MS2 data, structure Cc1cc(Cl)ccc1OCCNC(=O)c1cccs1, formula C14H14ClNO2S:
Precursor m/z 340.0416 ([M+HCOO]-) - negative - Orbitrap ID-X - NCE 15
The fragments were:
strong (>30%): 44.9978 141.0108 [C7H6ClO-]
medium (5-30%): 294.0348 [C14H13ClNO2S-]
